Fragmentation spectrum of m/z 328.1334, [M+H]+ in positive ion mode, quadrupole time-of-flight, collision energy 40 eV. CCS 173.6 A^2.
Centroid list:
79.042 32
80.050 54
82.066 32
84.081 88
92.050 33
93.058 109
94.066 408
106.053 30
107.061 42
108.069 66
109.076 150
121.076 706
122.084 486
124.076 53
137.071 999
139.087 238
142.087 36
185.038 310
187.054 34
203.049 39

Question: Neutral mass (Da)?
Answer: 327.1253
Question: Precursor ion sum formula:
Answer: C14H22N3O4S+
Question: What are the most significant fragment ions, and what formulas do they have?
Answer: 122.084 C7H10N2+; 121.076 C7H9N2+; 94.066 C6H8N+
Question: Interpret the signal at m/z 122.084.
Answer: C7H10N2+
Question: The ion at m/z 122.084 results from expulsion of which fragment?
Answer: C7H12NO4S
Question: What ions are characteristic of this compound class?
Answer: 84.081 = tetrahydropyridinium (piperidine type)
Question: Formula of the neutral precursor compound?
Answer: C14H21N3O4S
Question: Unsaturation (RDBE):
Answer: 6
Question: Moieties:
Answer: carboxylic acid; aniline nitrogen; sulfonamide; pyridine; piperidine
Question: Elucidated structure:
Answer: CN(C)c1ccc(S(=O)(=O)N2CCCCC2CC(=O)O)cn1
Question: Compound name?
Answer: 2-(1-{[6-(dimethylamino)pyridin-3-yl]sulfonyl}piperidin-2-yl)acetic acid
